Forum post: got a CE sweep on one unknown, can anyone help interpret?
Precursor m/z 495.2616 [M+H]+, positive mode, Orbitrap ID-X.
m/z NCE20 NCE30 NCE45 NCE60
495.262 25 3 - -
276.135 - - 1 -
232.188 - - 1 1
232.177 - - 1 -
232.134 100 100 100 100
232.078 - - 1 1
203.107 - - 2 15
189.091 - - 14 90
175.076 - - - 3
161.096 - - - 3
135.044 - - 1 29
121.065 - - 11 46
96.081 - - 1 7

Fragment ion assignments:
232.134 C14H18NO2+; 203.107 C13H15O2+; 189.091 C12H13O2+; 135.044 C8H7O2+; 121.065 C8H9O+
Chemical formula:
C27H34N4O5
Assigned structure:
COc1ccc(C(=O)C2CCN(CC(=O)N(Cc3nc4c(c(=O)[nH]3)COCC4)CC3CC3)CC2)cc1
Molecule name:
NVP-TNKS656
